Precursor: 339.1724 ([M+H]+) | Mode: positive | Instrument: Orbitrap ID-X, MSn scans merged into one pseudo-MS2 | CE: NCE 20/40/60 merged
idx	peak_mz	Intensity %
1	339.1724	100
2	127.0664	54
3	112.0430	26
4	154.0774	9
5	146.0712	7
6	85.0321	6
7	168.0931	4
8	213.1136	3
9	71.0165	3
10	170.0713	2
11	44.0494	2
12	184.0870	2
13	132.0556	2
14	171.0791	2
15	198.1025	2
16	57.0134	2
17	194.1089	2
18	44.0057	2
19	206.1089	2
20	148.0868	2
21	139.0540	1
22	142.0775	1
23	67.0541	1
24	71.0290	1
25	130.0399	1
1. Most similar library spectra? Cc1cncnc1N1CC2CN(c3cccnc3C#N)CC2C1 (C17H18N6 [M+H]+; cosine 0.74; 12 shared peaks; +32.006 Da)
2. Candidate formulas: C10H20F6N6 (-0.7 ppm), C18H19FN6 (-1.2 ppm), C17H26N2O3S (-3.8 ppm); 20 CHNOPSFCl formulas within 5 ppm
3. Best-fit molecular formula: C18H19FN6
4. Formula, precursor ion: C18H20FN6+
5. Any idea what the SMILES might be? CCc1ncnc(N2CC3CN(c4ccc(C#N)nc4)CC3C2)c1F
